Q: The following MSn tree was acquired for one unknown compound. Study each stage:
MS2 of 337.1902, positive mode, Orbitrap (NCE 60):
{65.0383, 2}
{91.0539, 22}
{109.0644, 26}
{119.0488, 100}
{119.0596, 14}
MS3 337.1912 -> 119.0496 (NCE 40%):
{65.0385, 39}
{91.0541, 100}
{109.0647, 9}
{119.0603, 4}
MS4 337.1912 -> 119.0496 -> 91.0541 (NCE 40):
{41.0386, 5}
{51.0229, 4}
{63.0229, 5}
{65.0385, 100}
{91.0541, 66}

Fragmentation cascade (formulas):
C21H25N2O2+ -(C13H18N2O)-> C8H7O+ -(CO)-> C7H7+
Which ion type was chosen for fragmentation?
[M+H]+
Elemental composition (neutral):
C21H24N2O2
Structure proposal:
Cc1cccc(C(=O)N2CCCN(C(=O)c3cccc(C)c3)CC2)c1
Name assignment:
1,4-Bis(3-methylbenzoyl)-1,4-diazepane
